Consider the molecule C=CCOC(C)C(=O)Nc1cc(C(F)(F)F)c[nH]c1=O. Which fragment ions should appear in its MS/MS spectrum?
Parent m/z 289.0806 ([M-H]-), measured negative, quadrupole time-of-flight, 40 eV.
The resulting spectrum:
148.025 (5) 157.022 (54) 176.020 (12) 177.029 (100) 187.012 (3)
203.007 (3)
